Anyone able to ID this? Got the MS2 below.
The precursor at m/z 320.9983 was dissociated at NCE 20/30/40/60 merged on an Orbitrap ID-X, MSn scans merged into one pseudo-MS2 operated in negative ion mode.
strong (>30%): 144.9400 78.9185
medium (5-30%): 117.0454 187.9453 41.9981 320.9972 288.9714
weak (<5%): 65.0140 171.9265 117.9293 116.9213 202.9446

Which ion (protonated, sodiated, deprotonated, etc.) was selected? [M-H]-. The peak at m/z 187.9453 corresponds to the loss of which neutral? C8H7NO. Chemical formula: C12H11BrN4O2. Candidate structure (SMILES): COc1ccccc1C=NNC(=O)c1[nH]ncc1Br. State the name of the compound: 4-bromo-N'-(2-methoxybenzylidene)-1H-pyrazole-5-carbohydrazide.
